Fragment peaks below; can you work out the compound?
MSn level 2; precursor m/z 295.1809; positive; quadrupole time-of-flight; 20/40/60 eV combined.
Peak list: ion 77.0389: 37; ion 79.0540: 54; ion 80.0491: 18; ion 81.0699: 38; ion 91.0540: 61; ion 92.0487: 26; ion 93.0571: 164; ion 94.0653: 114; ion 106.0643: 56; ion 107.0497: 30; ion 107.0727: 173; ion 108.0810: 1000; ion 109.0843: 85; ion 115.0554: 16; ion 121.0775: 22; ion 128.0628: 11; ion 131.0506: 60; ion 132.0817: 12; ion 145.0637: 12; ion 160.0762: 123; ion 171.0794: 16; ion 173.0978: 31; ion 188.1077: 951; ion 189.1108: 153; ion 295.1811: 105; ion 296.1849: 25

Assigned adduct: [M+H]+. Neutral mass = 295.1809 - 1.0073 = 294.1736 Da.
Within 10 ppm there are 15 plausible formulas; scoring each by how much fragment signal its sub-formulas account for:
C19H22N2O +1.4 ppm, 92%
C16H23FN2O2 -2.5 ppm, 92%
C12H19FN8 +6.6 ppm, 88%
Result: C19H22N2O (+1.4 ppm, RDBE 10). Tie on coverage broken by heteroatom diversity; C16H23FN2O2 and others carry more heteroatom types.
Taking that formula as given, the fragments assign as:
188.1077 C12H14NO+, loss of C7H9N
160.0762 C10H10NO+, loss of C9H13N
108.0810 C7H10N+, loss of C12H13NO
107.0727 C7H9N+, loss of C12H14NO
93.0571 C6H7N+, loss of C13H16NO
The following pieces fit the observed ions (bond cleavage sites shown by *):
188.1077 *NC1CC2(CCC2)Oc2ccccc21
108.0810 *Cc1cncc(C)c1
107.0727 *Cc1cncc(C)c1
93.0571 *c1cncc(C)c1
These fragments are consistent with N-[(5-methylpyridin-3-yl)methyl]-3,4-dihydrospiro[1-benzopyran-2,1'-cyclobutan]-4-amine, C19H22N2O (Cc1cncc(CNC2CC3(CCC3)Oc3ccccc32)c1).
